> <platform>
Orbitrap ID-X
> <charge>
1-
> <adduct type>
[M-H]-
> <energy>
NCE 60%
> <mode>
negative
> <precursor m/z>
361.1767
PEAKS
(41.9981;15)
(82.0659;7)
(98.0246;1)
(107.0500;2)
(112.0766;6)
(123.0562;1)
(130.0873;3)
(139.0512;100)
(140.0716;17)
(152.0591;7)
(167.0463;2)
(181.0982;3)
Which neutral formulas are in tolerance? C19H26N2O5 (-0.5 ppm), C10H28FN6O5P (-0.8 ppm), C16H30ClF3O3 (+1.2 ppm), C20H30N2S2 (-2.9 ppm), C14H26F4N2O4 (+3.1 ppm); 29 CHNOPSFCl formulas within 5 ppm. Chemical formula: C19H26N2O5. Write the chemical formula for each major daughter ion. 140.0716 C7H10NO2-; 139.0512 C6H7N2O2-; 41.9981 CNO-. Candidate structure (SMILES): CC(C)CC(NC(=O)C1CCCN1C(=O)OCc1ccccc1)C(=O)O. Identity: Prolylleucine.
